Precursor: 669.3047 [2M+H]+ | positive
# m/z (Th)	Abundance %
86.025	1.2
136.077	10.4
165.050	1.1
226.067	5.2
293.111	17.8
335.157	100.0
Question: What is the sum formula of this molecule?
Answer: C18H20F2N2O2
Question: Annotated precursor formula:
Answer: C36H41F4N4O4+
Question: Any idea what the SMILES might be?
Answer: CC(C)n1cccc1C(=O)N1CC(O)CC1c1cc(F)ccc1F
Question: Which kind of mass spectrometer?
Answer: Bruker timsTOF Pro 2
Question: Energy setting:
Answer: 40 eV
Question: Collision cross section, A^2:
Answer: 236.2
